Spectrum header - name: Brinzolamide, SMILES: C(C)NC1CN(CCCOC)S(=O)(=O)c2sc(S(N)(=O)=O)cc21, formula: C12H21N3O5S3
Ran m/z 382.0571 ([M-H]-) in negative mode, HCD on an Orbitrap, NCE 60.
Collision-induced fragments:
> 30 %: [77.9649 [NO2S-]]
5–30 %: [80.9798 [C4HS-]]
≤ 5 %: [63.9619 [O2S-]; 154.0323; 159.9524]
